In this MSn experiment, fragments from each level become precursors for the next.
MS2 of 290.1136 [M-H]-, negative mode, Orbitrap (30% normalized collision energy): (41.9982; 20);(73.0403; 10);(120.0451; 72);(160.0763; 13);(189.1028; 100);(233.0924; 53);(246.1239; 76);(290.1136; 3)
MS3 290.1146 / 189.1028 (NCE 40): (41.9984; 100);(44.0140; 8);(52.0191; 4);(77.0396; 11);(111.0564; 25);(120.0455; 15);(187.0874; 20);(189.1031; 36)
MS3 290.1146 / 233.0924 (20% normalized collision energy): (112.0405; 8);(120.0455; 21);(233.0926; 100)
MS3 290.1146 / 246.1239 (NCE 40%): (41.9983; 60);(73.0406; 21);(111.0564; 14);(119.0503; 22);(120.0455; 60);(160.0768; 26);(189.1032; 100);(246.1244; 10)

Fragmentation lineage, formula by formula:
C14H16N3O4-, minus C3H3NO3 gives C11H13N2O-
C14H16N3O4-, minus C2H3NO gives C12H13N2O3-
C14H16N3O4-, minus CO2 gives C13H16N3O2-
Formula	C14H17N3O4
Class	Organic acids and derivatives / Carboxylic acids and derivatives
Name	Danegaptide
Smiles	NCC(=O)N1CC(NC(=O)c2ccccc2)CC1C(=O)O
